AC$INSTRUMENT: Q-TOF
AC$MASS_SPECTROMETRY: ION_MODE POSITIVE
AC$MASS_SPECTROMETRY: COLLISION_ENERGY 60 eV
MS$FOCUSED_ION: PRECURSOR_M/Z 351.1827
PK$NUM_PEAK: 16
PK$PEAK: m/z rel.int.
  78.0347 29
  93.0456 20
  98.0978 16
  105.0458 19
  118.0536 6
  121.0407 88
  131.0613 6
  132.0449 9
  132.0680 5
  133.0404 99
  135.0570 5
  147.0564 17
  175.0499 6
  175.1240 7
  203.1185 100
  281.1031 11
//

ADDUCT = [M+H]+
FORMULA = C20H22N4O2
SMILES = O=C(Nc1ccc2c(c1)C(=O)NC2)c1ccc(N2CCCCCC2)nc1
